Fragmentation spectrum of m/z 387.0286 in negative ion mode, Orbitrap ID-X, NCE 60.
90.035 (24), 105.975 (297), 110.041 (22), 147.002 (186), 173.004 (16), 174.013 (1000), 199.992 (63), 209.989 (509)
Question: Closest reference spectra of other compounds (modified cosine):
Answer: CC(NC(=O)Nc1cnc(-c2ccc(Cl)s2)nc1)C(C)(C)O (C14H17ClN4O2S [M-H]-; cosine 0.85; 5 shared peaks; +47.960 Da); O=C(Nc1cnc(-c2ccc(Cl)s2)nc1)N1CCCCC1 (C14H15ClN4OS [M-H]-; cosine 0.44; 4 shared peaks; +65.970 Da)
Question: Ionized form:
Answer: [M-H]-
Question: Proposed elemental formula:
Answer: C15H12ClF3N4OS
Question: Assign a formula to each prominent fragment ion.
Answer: 209.989 C8H5ClN3S-
Question: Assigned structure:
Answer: O=C(Nc1cnc(-c2ccc(Cl)s2)nc1)N1CC2CC2(C(F)(F)F)C1
